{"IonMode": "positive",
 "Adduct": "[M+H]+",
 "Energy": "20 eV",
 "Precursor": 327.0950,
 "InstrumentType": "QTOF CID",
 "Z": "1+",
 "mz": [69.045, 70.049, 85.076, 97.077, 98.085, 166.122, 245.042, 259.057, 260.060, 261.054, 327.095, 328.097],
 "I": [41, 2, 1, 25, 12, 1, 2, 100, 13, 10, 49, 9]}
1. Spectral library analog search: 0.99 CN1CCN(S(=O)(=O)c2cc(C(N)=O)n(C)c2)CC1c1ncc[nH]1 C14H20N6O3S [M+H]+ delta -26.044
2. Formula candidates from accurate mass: C13H18N4O2S2 (+1.9 ppm), C16H17F2O3P (-1.9 ppm), C8H13F3N8OS (-2.4 ppm), C10H17ClF2N6S (-4.5 ppm); 81 CHNOPSFCl formulas within 10 ppm
3. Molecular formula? C13H18N4O2S2
4. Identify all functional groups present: tertiary amine, sulfonamide, piperazine, thiophene, imidazole
5. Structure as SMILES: Cc1ccc(S(=O)(=O)N2CCN(C)C(c3ncc[nH]3)C2)s1
6. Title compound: 2-(1H-imidazol-2-yl)-1-methyl-4-[(5-methylthiophen-2-yl)sulfonyl]piperazine
